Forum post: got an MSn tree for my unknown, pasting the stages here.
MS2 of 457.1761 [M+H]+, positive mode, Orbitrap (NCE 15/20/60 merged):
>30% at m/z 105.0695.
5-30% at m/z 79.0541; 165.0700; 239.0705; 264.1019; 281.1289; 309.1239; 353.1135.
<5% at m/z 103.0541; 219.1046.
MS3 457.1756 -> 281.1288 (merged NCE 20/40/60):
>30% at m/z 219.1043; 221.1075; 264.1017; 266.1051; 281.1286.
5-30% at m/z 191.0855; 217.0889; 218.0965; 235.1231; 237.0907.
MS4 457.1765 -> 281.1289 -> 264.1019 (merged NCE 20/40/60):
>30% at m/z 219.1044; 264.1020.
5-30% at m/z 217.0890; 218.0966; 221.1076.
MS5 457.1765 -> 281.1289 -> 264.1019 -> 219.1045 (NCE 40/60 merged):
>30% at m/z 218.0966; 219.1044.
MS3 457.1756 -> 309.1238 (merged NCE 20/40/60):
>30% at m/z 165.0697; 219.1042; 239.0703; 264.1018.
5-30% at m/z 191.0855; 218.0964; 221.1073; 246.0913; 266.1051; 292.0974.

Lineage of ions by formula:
C27H25N2O5+ -(C10H8O3)-> C17H17N2O2+ -(H3N)-> C17H14NO2+ -(CHO2)-> C16H13N+
C27H25N2O5+ -(C9H8O2)-> C18H17N2O3+
1. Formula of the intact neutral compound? C27H24N2O5
2. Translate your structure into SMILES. Cc1noc(-c2ccc(-c3ccc(CC(=O)O)cc3)cc2)c1NC(=O)OC(C)c1ccccc1
